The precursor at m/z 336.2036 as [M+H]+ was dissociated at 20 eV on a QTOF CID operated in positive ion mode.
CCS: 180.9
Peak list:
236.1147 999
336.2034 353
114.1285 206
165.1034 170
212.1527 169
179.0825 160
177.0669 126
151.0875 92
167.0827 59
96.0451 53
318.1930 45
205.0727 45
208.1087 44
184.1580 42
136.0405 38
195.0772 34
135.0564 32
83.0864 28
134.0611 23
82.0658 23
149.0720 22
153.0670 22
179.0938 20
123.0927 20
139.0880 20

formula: C16H25N5O3
groups: amide; alcohol
smiles: Cc1cc(Cn2nnc(C(=O)N(C)C(CO)CC(C)C)c2C)on1
